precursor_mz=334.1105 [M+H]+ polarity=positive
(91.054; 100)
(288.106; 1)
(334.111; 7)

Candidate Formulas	C17H19NO4S (-0.8 ppm), C8H21FN5O4PS (-1.1 ppm), C10H16F5N5S (-4.3 ppm); 35 CHNOPSFCl formulas within 5 ppm
Formula	C17H19NO4S
Precursor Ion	C17H20NO4S+
Fragments	91.054 C7H7+
Smiles	NC(Cc1cccc(S(C)(=O)=O)c1)C(=O)OCc1ccccc1
Instrument	Orbitrap ID-X
Collision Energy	NCE 20%
